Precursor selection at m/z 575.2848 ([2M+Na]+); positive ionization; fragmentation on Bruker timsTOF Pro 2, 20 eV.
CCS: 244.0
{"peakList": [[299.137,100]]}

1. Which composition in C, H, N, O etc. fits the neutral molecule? C15H20N2O3
2. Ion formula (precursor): C30H40N4NaO6+
